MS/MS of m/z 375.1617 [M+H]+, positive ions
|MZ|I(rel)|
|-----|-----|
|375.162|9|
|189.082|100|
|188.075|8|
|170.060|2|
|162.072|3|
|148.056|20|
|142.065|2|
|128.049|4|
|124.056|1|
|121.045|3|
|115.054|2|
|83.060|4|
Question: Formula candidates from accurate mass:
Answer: C16H33Cl2O3P (0.0 ppm), C22H19FN4O (+0.4 ppm), C14H29ClFN2O4P (+1.8 ppm), C14H26N6O2S2 (-3.9 ppm); 51 CHNOPSFCl formulas within 5 ppm
Question: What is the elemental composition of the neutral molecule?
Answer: C22H19FN4O
Question: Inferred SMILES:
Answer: Cn1ccnc1C(NC(=O)C1CC1c1ccc(C#N)cc1)c1ccccc1F
Question: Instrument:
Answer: Orbitrap ID-X
Question: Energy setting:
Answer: stepped or merged NCE 20/30/60
